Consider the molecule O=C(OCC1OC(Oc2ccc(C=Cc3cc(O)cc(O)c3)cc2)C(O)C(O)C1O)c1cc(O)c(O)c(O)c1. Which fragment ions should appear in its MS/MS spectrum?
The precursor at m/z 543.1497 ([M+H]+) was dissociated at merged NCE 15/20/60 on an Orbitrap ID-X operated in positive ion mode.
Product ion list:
strong (>30%): 153.018 [C7H5O4+] 315.071 [C13H15O9+]
medium (5-30%): 81.033 [C5H5O+] 107.049 [C7H7O+] 135.043 [C8H7O2+] 171.029 [C7H7O5+] 229.086 [C14H13O3+] 297.061 [C13H13O8+]
